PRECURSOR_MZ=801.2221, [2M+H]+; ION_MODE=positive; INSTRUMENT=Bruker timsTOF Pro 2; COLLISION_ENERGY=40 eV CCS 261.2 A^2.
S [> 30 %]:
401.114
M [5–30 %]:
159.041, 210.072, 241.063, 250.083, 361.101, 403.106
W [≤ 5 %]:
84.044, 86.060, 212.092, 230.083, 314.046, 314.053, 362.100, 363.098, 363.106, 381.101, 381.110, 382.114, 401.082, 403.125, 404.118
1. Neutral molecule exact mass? 400.1068
2. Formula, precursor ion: C36H39F6N4O6S2+
3. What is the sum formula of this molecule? C18H19F3N2O3S
4. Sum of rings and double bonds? 9
5. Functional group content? aniline nitrogen; sulfonamide; benzene ring; morpholine; trifluoromethyl
6. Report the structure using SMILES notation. O=S(=O)(c1cccc(NCc2ccccc2C(F)(F)F)c1)N1CCOCC1
